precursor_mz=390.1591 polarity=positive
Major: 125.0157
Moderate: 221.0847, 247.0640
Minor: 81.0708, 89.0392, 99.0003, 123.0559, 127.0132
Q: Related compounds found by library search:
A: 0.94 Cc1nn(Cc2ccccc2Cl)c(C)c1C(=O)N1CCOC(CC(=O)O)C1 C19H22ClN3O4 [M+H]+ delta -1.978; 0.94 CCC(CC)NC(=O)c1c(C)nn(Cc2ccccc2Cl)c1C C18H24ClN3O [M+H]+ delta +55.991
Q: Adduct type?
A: [M+H]+
Q: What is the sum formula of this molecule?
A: C20H24ClN3O3
Q: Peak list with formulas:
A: 247.0640 C13H12ClN2O+; 221.0847 C12H14ClN2+; 125.0157 C7H6Cl+
Q: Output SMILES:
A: c1(Cl)ccccc1Cn1nc(C)c(C(=O)NC2CCC(C(=O)O)CC2)c1C
Q: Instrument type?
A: Bruker timsTOF Pro 2
Q: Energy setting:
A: 40 eV
Q: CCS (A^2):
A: 200.5
